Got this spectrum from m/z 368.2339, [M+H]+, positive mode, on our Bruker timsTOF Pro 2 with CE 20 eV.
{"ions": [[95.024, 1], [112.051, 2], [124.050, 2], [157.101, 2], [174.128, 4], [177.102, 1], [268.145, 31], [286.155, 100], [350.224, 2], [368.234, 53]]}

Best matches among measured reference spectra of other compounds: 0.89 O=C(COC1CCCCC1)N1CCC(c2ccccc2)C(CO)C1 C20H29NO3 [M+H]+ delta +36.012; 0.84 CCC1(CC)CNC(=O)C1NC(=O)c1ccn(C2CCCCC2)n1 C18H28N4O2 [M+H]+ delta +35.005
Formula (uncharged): C22H29N3O2
Compute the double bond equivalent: 10
Putative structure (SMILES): O=C(c1ccn(C2CCCCC2)n1)N1CCCC(CO)(c2ccccc2)C1
Identify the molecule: [1-(1-cyclohexyl-1H-pyrazole-3-carbonyl)-3-phenylpiperidin-3-yl]methanol
